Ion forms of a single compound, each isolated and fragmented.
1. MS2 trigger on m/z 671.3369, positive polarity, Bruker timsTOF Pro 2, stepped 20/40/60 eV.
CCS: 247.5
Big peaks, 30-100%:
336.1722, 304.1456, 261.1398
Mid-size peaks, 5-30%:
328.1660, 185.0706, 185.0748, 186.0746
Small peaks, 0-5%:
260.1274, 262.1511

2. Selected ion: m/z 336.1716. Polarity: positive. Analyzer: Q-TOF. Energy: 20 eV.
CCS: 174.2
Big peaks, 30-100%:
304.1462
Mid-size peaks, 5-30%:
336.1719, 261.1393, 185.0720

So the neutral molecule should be 335.1648 from 671.3369 as [2M+H]+; 335.1643 from 336.1716 as [M+H]+.
Suggest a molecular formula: C20H21N3O2. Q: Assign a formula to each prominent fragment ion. from the [M+H]+ precursor, 304.1462 C19H18N3O+; 185.0720 C11H9N2O+. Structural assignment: COCc1cccc(CNC(=O)c2ccc(-n3nccc3C)cc2)c1. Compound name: N-{[3-(methoxymethyl)phenyl]methyl}-4-(5-methyl-1H-pyrazol-1-yl)benzamide.
